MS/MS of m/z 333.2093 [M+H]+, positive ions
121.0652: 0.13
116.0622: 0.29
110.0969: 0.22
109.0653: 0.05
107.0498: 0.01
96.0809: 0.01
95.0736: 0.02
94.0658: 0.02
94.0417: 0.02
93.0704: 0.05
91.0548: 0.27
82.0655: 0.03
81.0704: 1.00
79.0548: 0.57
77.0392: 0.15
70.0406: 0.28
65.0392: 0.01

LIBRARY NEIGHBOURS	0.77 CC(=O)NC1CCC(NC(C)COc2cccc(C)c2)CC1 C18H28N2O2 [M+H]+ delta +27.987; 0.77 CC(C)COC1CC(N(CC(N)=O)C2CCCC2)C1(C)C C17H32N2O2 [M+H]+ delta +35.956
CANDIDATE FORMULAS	C18H25FN4O (+2.4 ppm), C18H28N4S (-4.3 ppm), C21H24N4 (+5.8 ppm); 22 CHNOPSFCl formulas within 10 ppm
FORMULA	C18H25FN4O
PRECURSOR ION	C18H26FN4O+
FRAGMENTS	116.0622 C4H7FN3+; 81.0704 C6H9+; 70.0406 C2H4N3+
RDBE	8
SMILES	FCCn1ncnc1CNC1CCCCC1Oc1cccc(C)c1
INSTRUMENT	Bruker timsTOF Pro 2
COLLISION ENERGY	60 eV
CCS	182.8
